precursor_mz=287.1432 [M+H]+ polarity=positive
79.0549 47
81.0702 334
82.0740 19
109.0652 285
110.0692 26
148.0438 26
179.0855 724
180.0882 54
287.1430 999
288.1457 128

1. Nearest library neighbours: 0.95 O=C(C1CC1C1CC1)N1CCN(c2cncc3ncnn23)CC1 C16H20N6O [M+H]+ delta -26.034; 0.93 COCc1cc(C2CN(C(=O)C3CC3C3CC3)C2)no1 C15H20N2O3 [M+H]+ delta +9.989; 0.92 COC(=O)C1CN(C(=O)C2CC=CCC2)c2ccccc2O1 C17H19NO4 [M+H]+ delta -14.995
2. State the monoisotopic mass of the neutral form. 286.1351
3. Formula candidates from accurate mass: C11H16F2N6O (+1.9 ppm), C13H22N2O3S (+2.8 ppm), C15H23ClO3 (+8.2 ppm); 27 CHNOPSFCl formulas within 10 ppm
4. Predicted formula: C13H22N2O3S
5. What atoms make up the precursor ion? C13H23N2O3S+
6. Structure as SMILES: CN(C(=O)C1CC1C1CC1)C1CCN(S(C)(=O)=O)C1
7. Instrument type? Bruker timsTOF Pro 2
8. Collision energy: 20 eV
9. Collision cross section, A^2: 167.8
